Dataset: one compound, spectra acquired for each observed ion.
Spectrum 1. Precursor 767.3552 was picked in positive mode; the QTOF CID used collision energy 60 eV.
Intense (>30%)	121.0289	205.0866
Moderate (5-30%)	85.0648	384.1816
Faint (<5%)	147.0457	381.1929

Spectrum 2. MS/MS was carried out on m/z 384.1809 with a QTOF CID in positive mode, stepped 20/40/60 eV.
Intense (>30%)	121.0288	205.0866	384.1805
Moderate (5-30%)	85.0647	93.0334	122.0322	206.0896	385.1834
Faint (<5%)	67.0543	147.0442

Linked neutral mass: 383.1740 from 767.3552 as [2M+H]+; 383.1736 from 384.1809 as [M+H]+
Q: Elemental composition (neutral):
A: C22H25NO5
Q: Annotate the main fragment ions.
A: from the [2M+H]+ precursor, 384.1816 C22H26NO5+, 205.0866 C12H13O3+, 121.0289 C7H5O2+, 85.0648 C5H9O+
Q: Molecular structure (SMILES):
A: c12ccccc1OCC(CN(C)C(=O)c1ccc(OCC3CCCO3)cc1)O2
